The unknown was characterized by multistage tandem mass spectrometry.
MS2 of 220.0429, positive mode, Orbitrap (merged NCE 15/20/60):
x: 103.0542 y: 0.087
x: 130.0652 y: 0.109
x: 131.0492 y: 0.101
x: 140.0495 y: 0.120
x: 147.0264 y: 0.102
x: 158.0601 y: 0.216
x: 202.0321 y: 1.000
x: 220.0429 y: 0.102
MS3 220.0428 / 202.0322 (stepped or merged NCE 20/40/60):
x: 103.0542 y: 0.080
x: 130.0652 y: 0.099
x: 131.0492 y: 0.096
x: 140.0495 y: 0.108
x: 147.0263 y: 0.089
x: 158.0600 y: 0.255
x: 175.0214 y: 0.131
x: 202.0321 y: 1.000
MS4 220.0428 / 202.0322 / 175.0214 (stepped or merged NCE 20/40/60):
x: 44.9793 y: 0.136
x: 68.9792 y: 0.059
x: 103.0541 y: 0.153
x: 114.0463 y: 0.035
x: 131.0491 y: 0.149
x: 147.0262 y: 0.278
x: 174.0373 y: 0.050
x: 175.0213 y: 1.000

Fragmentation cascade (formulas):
C11H10NO2S+, minus H2O gives C11H8NOS+, minus CHN gives C10H7OS+
ADDUCT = [M+H]+
FORMULA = C11H9NO2S
SMILES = C(c1ccccc1)c1scnc1C(=O)O
